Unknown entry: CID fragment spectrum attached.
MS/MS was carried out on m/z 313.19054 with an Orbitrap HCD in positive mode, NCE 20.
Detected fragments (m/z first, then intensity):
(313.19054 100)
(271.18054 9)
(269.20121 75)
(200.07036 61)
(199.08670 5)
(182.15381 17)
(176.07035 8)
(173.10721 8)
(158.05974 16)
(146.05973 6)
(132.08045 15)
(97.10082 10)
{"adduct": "[M+H]+", "formula": "C19H24N2O2", "groups": "amide, benzene ring", "smiles": "O=C(CCc1conc1-c1ccccc1)NCC1CCCCC1", "name": "N-(CYCLOHEXYLMETHYL)-3-(3-PHENYL-1,2-OXAZOL-4-YL)PROPANAMIDE"}
